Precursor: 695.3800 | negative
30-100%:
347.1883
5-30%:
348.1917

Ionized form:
[2M-H]-
Molecular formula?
C21H24N4O
Instrument:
Bruker timsTOF Pro 2
CE:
stepped 20/40/60 eV
Collision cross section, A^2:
252.6
